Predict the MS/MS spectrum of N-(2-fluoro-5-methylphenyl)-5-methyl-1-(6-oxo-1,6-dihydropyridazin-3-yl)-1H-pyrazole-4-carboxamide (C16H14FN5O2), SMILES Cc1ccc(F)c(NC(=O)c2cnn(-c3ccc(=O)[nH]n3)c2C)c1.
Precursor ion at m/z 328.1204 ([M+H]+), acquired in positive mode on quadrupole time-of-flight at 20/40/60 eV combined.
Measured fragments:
- 203.0570|1.00
- 328.1208|0.61
- 148.0512|0.15
- 146.0478|0.12
- 177.0778|0.05
- 136.0508|0.04
- 122.0355|0.03
- 120.0571|0.02
- 175.0621|0.02
- 108.0563|0.02
Ion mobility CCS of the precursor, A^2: 180.2
